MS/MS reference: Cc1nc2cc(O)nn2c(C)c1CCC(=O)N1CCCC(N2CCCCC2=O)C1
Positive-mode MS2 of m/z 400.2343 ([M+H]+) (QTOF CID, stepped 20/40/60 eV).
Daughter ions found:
(84.0808;36)
(100.0757;4)
(148.0872;5)
(176.0825;36)
(183.1499;23)
(218.0930;12)
(301.1669;7)
(382.2244;4)
(400.2349;100)
